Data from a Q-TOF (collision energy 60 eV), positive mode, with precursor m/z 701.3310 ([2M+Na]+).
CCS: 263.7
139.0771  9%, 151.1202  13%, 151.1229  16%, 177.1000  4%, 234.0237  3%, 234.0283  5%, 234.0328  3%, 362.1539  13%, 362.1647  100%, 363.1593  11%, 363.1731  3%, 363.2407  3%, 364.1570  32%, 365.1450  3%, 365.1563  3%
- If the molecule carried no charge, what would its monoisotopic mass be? 339.1714
- Which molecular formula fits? C17H26ClN3O2
- Write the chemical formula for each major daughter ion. 177.1000 C8H14N2NaO+; 151.1229 C9H15N2+; 151.1202 C7H16N2Na+
- Inferred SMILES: CC(CNC(=O)N1CCC(CN(C)C)C1)Oc1ccc(Cl)cc1
